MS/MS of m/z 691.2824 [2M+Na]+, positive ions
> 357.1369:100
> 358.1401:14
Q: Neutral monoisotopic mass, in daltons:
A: 334.1463
Q: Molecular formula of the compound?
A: C16H22N4O2S
Q: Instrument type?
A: Bruker timsTOF Pro 2
Q: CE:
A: stepped 20/40/60 eV
Q: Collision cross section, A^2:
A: 255.1
